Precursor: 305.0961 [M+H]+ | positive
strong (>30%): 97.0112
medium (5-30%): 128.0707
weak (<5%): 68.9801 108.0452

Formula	C15H16N2O3S
Precursor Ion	C15H17N2O3S+
Fragments	128.0707 C6H10NO2+, 108.0452 C6H6NO+, 97.0112 C5H5S+
Rdbe	9
Smiles	c1ccc(Cn2cccc2C(=O)N2CCC(C(=O)O)C2)s1
Name	1-{1-[(thiophen-2-yl)methyl]-1H-pyrrole-2-carbonyl}pyrrolidine-3-carboxylic acid
Instrument	Bruker timsTOF Pro 2
Collision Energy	60 eV
Ccs	164.7
